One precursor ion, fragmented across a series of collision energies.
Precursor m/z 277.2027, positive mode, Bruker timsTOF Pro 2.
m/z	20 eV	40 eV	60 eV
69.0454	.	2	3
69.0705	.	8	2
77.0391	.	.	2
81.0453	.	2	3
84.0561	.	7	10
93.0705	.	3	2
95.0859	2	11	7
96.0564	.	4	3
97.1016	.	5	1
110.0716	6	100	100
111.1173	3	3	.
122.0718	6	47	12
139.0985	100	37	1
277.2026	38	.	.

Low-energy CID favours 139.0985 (C6H11N4+), whereas high-energy CID favours 110.0716 (C5H8N3+).
ADDUCT: [M+H]+
FRAGMENTS: 139.0985 C6H11N4+, 122.0718 C6H8N3+, 110.0716 C5H8N3+, 95.0859 C7H11+, 84.0561 C3H6N3+
FORMULA: C15H24N4O
SMILES: Cc1nc(C2CN(C(=O)CC3CCCCC3C)C2)n[nH]1
